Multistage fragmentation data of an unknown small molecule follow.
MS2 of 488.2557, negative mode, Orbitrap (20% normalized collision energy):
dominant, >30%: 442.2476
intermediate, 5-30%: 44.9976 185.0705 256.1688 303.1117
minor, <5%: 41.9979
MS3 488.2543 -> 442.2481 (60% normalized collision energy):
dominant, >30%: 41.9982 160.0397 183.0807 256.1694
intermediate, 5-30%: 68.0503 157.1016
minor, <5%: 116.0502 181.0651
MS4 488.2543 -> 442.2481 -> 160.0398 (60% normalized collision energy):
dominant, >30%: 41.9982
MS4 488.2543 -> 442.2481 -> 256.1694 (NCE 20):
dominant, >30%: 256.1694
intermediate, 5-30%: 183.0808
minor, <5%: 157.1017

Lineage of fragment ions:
C29H34N3O4- -(CH2O2)-> C28H32N3O2- -(C19H26N2)-> C9H6NO2-
C29H34N3O4- -(CH2O2)-> C28H32N3O2- -(C11H10N2O)-> C17H22NO-
Question: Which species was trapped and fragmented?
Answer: [M+HCOO]-
Question: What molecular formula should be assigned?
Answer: C28H33N3O2
Question: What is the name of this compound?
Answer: EiM08-30567
Question: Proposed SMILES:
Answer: c1(CCNC(=O)C2c3ccccc3C(=O)N(CCCC)C23CCCC3)c[nH]c2ccccc12
